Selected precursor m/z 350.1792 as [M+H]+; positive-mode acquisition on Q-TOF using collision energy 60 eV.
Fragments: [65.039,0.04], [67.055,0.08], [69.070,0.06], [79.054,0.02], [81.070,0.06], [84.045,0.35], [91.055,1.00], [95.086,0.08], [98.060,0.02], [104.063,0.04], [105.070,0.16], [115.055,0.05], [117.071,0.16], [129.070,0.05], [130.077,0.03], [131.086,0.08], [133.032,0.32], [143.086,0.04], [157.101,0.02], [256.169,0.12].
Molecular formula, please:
C19H27NO3S
Predicted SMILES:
O=C(CC1CCS(=O)(=O)C1)NCC1CCC(c2ccccc2)CC1
